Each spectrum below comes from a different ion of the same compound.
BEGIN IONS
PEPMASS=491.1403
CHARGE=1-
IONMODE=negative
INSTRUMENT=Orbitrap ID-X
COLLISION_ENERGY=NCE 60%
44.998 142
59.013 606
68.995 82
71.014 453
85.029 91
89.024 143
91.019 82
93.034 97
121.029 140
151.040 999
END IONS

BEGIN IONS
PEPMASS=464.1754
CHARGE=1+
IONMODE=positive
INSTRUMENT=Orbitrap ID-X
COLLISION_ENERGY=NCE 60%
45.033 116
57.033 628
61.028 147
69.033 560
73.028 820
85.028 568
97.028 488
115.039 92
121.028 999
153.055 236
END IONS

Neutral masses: 446.1421 from 491.1403 as [M+HCOO]-, 446.1416 from 464.1754 as [M+NH4]+.
Formula	C19H26O12
Fragments	from the [M+HCOO]- precursor, 151.040 C8H7O3-, 89.024 C3H5O3-, 71.014 C3H3O2-, 59.013 C2H3O2-, 44.998 CHO2-
Name	Gaultherin
Smiles	COC(=O)c1ccccc1OC1OC(COC2OCC(O)C(O)C2O)C(O)C(O)C1O
